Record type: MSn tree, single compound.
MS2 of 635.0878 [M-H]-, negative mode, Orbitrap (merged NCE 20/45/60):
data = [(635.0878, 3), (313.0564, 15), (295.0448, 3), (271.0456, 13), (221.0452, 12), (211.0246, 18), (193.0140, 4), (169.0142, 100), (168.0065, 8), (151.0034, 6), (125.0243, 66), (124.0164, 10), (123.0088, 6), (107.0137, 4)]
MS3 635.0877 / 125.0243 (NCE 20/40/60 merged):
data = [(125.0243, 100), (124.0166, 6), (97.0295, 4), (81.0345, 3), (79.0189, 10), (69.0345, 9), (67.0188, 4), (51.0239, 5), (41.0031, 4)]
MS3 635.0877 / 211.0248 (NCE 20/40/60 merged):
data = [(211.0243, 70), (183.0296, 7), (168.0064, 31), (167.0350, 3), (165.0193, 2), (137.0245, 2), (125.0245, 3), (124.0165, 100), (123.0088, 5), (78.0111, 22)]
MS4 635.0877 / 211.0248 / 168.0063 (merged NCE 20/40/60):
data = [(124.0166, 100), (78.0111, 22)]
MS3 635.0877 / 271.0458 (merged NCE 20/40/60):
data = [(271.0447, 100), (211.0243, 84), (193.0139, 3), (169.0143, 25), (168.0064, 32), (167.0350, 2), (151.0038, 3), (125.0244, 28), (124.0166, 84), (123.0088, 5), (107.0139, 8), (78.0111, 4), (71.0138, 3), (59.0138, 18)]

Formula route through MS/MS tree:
C27H23O18-, minus C21H18O15 gives C6H5O3-
C27H23O18-, minus C18H16O12 gives C9H7O6-, minus C2H3O gives C7H4O5-
C27H23O18-, minus C16H12O10 gives C11H11O8-
{"formula": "C27H24O18", "class": "Phenylpropanoids and polyketides / Tannins", "smiles": "Oc1c(O)cc(C(=O)OC2C(O)C(COC(=O)c3cc(O)c(O)c(O)c3)OC(OC(=O)c3cc(O)c(O)c(O)c3)C2O)cc1O", "name": "1,3,6-Tris-o-(3,4,5-trihydroxybenzoyl)hexopyranose"}
